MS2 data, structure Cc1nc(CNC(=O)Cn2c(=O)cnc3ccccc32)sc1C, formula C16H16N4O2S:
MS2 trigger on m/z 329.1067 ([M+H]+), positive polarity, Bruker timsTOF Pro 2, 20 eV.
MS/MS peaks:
{peak 126.0375 0.15 "C6H8NS+" | peak 131.0614 0.05 "C8H7N2+" | peak 143.0641 0.19 "C6H11N2S+" | peak 159.0554 0.18 "C9H7N2O+" | peak 187.0505 1.00 "C10H7N2O2+" | peak 329.1069 0.23 "C16H17N4O2S+"}
